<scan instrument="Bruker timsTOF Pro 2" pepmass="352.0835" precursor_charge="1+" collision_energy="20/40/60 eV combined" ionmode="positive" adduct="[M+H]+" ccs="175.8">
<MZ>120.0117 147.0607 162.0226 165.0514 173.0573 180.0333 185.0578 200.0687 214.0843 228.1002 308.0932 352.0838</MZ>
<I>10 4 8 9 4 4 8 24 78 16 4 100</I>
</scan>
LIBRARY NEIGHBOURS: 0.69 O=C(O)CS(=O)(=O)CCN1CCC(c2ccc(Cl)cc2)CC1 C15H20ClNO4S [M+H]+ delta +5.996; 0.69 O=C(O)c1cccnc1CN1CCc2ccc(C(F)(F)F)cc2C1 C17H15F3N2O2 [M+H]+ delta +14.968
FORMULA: C14H16F3NO4S
FRAGMENTS: 228.1002 C12H13F3N+; 214.0843 C11H11F3N+; 200.0687 C10H9F3N+; 165.0514 C10H7F2+; 120.0117 C3H6NO2S+
SMILES: c1c(C(F)(F)F)ccc2c1CN(CCS(=O)(=O)CC(=O)O)CC2
NAME: 2-{2-[7-(trifluoromethyl)-1,2,3,4-tetrahydroisoquinolin-2-yl]ethanesulfonyl}acetic acid
